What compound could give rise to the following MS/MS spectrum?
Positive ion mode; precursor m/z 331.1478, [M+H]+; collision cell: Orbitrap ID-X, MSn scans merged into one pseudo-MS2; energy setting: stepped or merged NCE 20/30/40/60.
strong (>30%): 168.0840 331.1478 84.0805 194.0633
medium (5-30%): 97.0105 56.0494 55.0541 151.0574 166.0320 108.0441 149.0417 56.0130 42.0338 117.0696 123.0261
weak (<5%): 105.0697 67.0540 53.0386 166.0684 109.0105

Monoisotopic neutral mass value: 330.1402
Peaks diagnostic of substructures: 84.0805 = tetrahydropyridinium (piperidine type)
Chemical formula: C18H22N2O2S
Give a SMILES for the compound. CCOc1ccc(NC(=O)N2CCC(c3cccs3)CC2)cc1
